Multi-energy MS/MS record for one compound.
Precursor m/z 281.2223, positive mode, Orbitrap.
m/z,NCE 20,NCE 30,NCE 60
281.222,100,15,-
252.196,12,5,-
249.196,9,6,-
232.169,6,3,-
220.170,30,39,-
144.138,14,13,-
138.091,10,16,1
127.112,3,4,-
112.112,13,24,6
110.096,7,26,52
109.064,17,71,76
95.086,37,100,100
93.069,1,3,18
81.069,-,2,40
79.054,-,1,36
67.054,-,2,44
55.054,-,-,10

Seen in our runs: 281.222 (C16H29N2O2+) tops the low-energy scan, 95.086 (C7H11+) tops the high-energy scan.
Adduct:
[M+H]+
Interpreted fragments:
252.196 C15H26NO2+, 220.170 C14H22NO+, 144.138 C8H18NO+, 138.091 C8H12NO+, 112.112 C7H14N+, 110.096 C7H12N+, 109.064 C7H9O+, 95.086 C7H11+
Identify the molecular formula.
C16H28N2O2
What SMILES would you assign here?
COC1CCC(CNC(=O)C2NCC23CCCC3)CC1
